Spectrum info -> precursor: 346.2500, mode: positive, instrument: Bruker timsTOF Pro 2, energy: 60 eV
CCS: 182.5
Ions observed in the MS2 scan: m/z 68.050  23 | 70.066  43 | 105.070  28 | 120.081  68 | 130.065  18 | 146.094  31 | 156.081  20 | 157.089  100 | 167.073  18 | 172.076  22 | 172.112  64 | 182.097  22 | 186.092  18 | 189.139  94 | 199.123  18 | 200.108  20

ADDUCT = [M+H]+
FORMULA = C20H31N3O2
SMILES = Cc1cc(CN(C)C)cc(NC(=O)C2CCCN2C(=O)C(C)(C)C)c1
